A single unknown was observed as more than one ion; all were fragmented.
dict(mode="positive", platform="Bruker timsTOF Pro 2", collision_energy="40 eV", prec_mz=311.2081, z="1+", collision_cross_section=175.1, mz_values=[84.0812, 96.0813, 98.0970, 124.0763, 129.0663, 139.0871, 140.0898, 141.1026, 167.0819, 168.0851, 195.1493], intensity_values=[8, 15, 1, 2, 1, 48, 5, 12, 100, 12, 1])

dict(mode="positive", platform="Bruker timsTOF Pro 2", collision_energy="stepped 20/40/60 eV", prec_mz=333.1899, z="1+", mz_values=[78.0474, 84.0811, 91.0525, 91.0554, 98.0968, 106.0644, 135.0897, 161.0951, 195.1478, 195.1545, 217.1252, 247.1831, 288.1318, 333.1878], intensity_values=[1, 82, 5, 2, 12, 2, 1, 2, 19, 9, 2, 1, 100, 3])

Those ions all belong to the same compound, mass 310.2008 from 311.2081 as [M+H]+, 310.2007 from 333.1899 as [M+Na]+.
Question: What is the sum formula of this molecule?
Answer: C15H26N4O3
Question: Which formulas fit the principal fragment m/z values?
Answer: from the [M+Na]+ precursor, 288.1318 C13H19N3NaO3+; 98.0968 C6H12N+; 84.0811 C5H10N+
Question: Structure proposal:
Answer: CCNC(=O)NC(=O)CN1CCCCC1C(=O)N1CCCC1
